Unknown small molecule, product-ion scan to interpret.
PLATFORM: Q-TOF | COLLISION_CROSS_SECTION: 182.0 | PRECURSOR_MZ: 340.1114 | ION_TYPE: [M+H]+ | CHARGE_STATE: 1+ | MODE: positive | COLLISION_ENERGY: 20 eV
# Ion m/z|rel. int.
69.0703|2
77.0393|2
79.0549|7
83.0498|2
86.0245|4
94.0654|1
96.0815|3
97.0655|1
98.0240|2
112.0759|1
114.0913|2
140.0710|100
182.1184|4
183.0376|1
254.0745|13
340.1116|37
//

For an [M+H]+ ion, the uncharged species has mass 340.1114 - 1.0073 = 339.1041 Da.
Of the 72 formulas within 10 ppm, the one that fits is C17H19ClFNO3 (+1.1 ppm, RDBE 8).
Fragment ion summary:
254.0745 C13H14ClFNO+, loss of C4H6O2
140.0710 C7H10NO2+, loss of C10H10ClFO
Substructure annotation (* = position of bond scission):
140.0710 *C(=O)N1CC(O)(C2CC2)C1
Verdict: O=C(C1CCOC1c1ccc(Cl)c(F)c1)N1CC(O)(C2CC2)C1 (formula C17H19ClFNO3).
